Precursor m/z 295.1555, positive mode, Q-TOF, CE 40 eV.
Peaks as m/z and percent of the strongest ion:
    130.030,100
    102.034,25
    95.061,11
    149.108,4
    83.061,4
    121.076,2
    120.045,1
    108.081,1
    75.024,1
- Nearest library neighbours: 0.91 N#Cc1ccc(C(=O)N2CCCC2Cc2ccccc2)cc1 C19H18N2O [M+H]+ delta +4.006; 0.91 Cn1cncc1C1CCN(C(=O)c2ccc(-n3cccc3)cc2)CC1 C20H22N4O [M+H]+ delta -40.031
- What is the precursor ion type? [M+H]+
- Uncharged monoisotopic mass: 294.1481
- what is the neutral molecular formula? C17H18N4O
- Any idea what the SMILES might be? Cn1cc(C2CCCCN2C(=O)c2cccc(C#N)c2)cn1
